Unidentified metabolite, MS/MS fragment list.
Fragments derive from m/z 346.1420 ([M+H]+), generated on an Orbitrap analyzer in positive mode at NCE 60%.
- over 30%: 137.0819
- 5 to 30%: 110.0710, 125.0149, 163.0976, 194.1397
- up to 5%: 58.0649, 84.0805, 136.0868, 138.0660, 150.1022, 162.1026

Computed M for [M+H]+: 346.1420 - 1.0073 = 345.1347
Formula: C17H20ClN5O, -2.6 ppm, RDBE 10 (one of 33 candidates at 5 ppm).
Product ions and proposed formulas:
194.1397 C9H16N5+, loss of C8H5ClO
163.0976 C8H11N4+, loss of C9H10ClNO
150.1022 C8H12N3+, loss of C9H9ClN2O
138.0660 C6H8N3O+, loss of C11H13ClN2
137.0819 C6H9N4+, loss of C11H12ClNO
125.0149 C7H6Cl+, loss of C10H15N5O; chlorobenzyl
110.0710 C5H8N3+, loss of C12H13ClN2O
Cleaved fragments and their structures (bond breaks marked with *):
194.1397 *Nc1cc(N2CCN(C)CC2)ncn1
163.0976 *c1cc(N2CCN(*)CC2)ncn1
138.0660 *CC(=O)Nc1cc(*)ncn1
125.0149 *Cc1ccc(Cl)cc1
Output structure CN1CCN(c2cc(NC(=O)Cc3ccc(Cl)cc3)ncn2)CC1, formula C17H20ClN5O.
